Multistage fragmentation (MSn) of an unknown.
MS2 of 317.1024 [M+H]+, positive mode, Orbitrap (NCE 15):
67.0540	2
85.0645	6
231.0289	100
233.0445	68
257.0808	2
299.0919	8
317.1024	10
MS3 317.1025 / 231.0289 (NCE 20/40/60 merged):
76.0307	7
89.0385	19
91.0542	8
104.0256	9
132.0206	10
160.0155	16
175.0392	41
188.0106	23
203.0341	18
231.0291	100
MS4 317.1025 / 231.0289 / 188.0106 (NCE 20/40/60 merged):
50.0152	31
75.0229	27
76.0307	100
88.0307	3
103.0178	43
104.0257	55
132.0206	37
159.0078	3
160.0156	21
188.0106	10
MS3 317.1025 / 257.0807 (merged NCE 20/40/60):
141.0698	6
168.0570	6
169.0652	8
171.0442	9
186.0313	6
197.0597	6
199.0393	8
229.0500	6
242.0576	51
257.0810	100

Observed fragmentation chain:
C17H17O6+, minus C5H10O gives C12H7O5+, minus C2H3O gives C10H4O4+
C17H17O6+, minus C2H4O2 gives C15H13O4+
{"formula": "C17H16O6", "class": "Coumarins and derivatives / Furanocoumarins", "name": "Apaensin", "smiles": "C(O)(COc1c2ccoc2c(OC)c2oc(=O)ccc12)C(=C)C"}
